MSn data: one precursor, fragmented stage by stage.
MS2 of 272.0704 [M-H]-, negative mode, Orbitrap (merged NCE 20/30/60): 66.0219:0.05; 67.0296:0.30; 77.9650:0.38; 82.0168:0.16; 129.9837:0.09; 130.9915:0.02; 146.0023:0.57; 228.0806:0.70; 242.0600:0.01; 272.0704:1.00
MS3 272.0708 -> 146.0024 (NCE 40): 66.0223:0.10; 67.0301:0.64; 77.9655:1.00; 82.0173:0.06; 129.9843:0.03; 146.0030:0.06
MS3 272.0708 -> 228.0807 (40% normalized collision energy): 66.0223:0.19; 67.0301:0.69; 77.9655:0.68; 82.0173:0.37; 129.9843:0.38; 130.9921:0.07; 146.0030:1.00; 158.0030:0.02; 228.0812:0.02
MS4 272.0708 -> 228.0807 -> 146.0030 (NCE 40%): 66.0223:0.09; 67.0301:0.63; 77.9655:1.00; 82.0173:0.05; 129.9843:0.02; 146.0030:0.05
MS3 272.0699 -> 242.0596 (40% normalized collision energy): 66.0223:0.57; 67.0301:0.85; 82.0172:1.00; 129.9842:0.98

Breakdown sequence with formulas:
C10H14N3O4S- -(C7H10O2)-> C3H4N3O2S-
C10H14N3O4S- -(CO2)-> C9H14N3O2S- -(C6H10)-> C3H4N3O2S-
C10H14N3O4S- -(CH2O)-> C9H12N3O3S-
{"formula": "C10H15N3O4S", "smiles": "CCC1(C(=O)O)CCN(S(=O)(=O)c2cnc[nH]2)C1"}
